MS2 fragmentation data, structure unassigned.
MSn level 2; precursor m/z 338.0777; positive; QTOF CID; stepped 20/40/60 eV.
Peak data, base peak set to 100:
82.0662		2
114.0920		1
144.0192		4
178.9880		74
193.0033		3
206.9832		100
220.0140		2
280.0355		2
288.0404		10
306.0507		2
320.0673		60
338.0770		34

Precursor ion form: [M+H]+
Molecular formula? C14H15ClF3NO3
Deduced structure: COC1CC(CO)N(C(=O)c2cc(Cl)cc(C(F)(F)F)c2)C1
Which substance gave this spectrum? [(2S,4S)-1-[3-chloro-5-(trifluoromethyl)benzoyl]-4-methoxypyrrolidin-2-yl]methanol
